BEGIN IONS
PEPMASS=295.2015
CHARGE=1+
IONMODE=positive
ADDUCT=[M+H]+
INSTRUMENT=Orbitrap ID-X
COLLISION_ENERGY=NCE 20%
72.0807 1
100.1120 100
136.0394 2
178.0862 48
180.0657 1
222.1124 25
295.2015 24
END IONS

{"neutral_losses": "C4H11N (diethylamine) to 222.1124", "formula": "C16H26N2O3", "name": "proparacaine", "smiles": "CCCOc1ccc(C(=O)OCCN(CC)CC)cc1N"}
